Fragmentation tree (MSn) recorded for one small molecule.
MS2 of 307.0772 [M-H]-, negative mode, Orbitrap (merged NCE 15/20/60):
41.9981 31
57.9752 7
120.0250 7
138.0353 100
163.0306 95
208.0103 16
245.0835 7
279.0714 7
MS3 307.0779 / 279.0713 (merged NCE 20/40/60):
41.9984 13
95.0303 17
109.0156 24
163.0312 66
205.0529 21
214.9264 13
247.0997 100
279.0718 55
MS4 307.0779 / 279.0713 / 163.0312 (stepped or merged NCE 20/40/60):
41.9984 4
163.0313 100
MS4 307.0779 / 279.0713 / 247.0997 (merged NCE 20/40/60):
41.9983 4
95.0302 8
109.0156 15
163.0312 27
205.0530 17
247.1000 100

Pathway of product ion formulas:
C12H12FN6OS-, minus N2 gives C12H12FN4OS-, minus S gives C12H12FN4O-
- what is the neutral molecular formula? C12H13FN6OS
- Tentative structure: CCCn1nnc(NC(=S)NC(=O)c2ccc(F)cc2)n1
